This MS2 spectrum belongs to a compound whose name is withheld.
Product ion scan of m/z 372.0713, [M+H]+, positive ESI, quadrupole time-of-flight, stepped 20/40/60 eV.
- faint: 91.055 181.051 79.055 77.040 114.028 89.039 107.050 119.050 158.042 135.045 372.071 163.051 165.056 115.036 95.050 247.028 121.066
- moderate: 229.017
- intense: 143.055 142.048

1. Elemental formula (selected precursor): C16H16F2NO5S+
2. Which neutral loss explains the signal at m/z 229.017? C7H7F2N
3. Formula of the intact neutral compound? C16H15F2NO5S
4. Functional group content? carboxylic acid, methoxy, aniline nitrogen, sulfonamide, benzene ring, aryl fluoride
5. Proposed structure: COc1ccc(CC(=O)O)cc1S(=O)(=O)N(C)c1ccc(F)c(F)c1
